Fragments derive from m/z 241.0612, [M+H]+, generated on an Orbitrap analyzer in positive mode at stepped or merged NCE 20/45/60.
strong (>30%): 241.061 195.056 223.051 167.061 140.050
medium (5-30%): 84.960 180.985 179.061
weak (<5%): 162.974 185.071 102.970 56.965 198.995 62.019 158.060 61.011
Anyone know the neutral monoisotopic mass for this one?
240.0535
Report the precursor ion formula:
C13H9N2O3+
List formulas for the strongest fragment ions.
223.051 C13H7N2O2+, 195.056 C12H7N2O+, 179.061 C12H7N2+, 167.061 C11H7N2+
Note: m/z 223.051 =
C13H7N2O2+
Neutral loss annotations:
H2O (water) to 223.051; CH2O2 (formic acid (or H2O + CO)) to 195.056
Which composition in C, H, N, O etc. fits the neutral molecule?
C13H8N2O3
Ring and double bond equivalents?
11
Class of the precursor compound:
Phenanthrolines
Structural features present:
carboxylic acid; benzene ring; pyridine
Please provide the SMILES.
O=C(O)c1c[nH]c2c(ccc3cccnc32)c1=O
Structure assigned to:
1,4-DPCA
